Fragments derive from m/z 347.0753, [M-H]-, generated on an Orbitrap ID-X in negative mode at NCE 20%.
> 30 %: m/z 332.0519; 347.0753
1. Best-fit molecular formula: C14H16N6OS2
2. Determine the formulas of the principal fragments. 332.0519 C13H12N6OS2-
3. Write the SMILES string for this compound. C[S+]([O-])c1nncn1Cc1nc(N)c2c3c(sc2n1)CCCC3
